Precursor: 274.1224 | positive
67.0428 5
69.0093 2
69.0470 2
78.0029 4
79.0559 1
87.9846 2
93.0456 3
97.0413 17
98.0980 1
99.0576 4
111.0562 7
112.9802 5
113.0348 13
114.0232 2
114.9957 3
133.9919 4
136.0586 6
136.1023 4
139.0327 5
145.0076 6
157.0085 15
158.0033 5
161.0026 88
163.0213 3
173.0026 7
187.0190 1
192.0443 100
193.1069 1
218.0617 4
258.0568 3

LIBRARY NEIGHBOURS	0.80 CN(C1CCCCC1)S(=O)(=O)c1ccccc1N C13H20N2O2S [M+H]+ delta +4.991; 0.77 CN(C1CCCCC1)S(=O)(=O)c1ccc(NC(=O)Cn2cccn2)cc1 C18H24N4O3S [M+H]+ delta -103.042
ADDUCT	[M+H]+
FORMULA	C11H19N3O3S
FRAGMENTS	192.0443 C5H10N3O3S+, 161.0026 C4H5N2O3S+, 157.0085 C5H5N2O2S+
RDBE	4
SMILES	Cc1onc(N)c1S(=O)(=O)N(C)C(C)C1(C)CC1
INSTRUMENT	Bruker timsTOF Pro 2
COLLISION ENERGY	40 eV
CCS	160.4
